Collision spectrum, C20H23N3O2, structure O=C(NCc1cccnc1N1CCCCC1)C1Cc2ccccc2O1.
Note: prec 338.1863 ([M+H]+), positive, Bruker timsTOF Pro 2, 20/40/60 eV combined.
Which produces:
**over 30%** 175.124 338.187 147.092 163.124
**5 to 30%** 92.051 132.069 131.063
**up to 5%** 161.108 121.077 107.061 119.050 146.085 119.061 91.055
